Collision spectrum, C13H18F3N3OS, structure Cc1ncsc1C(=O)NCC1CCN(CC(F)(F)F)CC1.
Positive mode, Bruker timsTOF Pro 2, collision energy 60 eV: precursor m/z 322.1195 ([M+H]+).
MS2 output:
- tall (30-100%): 98.0061 [C4H4NS+],126.0011 [C5H4NOS+]
- medium (5-30%): 70.9957,180.1000 [C8H13F3N+]
- short (0-5%): 92.0311 [C3H4F2N+],110.0216 [C3H3F3N+],112.0375 [C3H5F3N+],126.0532 [C4H7F3N+],138.0531 [C5H7F3N+],152.0686 [C6H9F3N+]
